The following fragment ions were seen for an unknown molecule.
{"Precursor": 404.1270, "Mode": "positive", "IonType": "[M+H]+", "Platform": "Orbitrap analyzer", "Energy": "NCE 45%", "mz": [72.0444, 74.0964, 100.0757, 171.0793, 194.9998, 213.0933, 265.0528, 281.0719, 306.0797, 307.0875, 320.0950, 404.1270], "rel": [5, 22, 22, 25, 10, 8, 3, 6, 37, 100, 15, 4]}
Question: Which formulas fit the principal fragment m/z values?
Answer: 320.0950 C19H15ClN3+, 306.0797 C18H13ClN3+
Question: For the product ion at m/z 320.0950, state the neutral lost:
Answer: C3H4N2O
Question: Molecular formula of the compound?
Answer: C22H18ClN5O
Question: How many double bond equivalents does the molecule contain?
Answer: 16
Question: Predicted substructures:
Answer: benzene ring, aryl chloride
Question: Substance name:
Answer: BET-BAY 002
Question: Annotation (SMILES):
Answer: C1(c2ccc(Cl)cc2)=CC(Cc2nnc(C)o2)c2nnc(C)n2-c2ccccc21
